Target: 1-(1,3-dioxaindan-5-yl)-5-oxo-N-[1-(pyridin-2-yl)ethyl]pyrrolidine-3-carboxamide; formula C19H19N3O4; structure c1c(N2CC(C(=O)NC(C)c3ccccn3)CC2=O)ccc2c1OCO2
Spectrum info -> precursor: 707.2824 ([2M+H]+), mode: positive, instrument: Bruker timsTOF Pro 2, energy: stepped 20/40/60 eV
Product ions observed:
(106.0656,107)(C7H8N+) (150.0551,45)(C8H8NO2+) (205.0970,129)(C11H13N2O2+)
(354.1453,999)(C19H20N3O4+)
Collision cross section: 246.8
